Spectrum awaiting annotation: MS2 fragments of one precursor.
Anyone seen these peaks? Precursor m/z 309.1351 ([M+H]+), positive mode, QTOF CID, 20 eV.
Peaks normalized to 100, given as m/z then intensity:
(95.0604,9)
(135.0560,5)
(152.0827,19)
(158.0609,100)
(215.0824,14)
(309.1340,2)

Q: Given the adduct [M+H]+, what is the neutral mass? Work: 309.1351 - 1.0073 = 308.1278 Da.
Candidates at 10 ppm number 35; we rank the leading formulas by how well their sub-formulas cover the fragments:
C10H16N10S -0.6 ppm, 100%
C11H22Cl2N6 -1.5 ppm, 100%
C17H16N4O2 +1.6 ppm, 100%
Tie-break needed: C17H16N4O2 = C10H16N10S on fragment coverage. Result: C17H16N4O2 (+1.6 ppm, RDBE 12).
Explained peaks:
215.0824 C12H11N2O2+, loss of C5H6N2
158.0609 C10H8NO+, loss of C7H9N3O
152.0827 C7H10N3O+, loss of C10H7NO
135.0560 C7H7N2O+, loss of C10H10N2O
95.0604 C5H7N2+, loss of C12H10N2O2
These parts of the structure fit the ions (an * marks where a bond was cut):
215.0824 *C(=O)CNC(=O)c1c(C)[nH]c2ccccc12
158.0609 *C(=O)c1c(C)[nH]c2ccccc12
152.0827 *NCC(=O)Nc1ccccn1
135.0560 *CC(=O)Nc1ccccn1
These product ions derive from Cc1[nH]c2ccccc2c1C(=O)NCC(=O)Nc1ccccn1, molecular formula C17H16N4O2.
